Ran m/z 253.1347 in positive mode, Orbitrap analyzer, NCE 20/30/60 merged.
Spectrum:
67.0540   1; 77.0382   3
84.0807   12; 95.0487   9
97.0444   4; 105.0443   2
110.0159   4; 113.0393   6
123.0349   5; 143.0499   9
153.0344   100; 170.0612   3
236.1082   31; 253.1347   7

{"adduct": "[M+H]+", "neutral_mass": "252.1274", "precursor_ion": "C13H18FN2O2+", "fragments": "236.1082 C13H15FNO2+, 153.0344 C8H6FO2+, 113.0393 C6H6FO+, 95.0487 C6H7O+, 84.0807 C5H10N+", "diagnostic_ions": "77.0382 = phenyl", "formula": "C13H17FN2O2", "smiles": "Fc1cc(C(=O)NCC2(CN)CC2)ccc1OC"}
